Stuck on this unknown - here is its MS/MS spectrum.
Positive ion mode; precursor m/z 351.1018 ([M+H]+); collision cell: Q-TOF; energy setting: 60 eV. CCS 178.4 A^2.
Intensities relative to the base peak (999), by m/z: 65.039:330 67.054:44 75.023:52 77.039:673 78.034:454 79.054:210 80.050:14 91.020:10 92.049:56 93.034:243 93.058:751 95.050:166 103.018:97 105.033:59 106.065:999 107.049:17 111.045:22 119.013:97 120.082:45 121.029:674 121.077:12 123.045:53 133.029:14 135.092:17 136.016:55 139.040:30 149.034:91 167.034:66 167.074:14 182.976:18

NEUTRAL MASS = 350.0936
FORMULA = C16H18N2O5S
RDBE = 9
SMILES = COc1ccc(C(=O)O)cc1S(=O)(=O)N(C)CCc1ccccn1
NAME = 4-methoxy-3-{methyl[2-(pyridin-2-yl)ethyl]sulfamoyl}benzoic acid
